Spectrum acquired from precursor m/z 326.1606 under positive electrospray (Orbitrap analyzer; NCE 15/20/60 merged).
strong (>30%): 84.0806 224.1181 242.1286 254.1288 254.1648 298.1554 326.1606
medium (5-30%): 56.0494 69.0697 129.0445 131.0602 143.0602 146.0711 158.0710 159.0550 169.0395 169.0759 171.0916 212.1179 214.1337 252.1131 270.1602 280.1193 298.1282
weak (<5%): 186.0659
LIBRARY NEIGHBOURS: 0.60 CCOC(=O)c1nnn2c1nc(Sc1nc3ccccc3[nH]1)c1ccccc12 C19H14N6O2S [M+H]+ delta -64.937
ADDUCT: [M+H]+
CANDIDATE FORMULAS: C13H24FNO7 (-1.1 ppm), C17H19N5O2 (-1.7 ppm), C12H19F4N5O (+2.3 ppm); 15 CHNOPSFCl formulas within 5 ppm
FORMULA: C17H19N5O2
PRECURSOR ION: C17H20N5O2+
SMILES: CCOC(=O)c1nnn2c1nc(N1CCCCC1)c1ccccc12
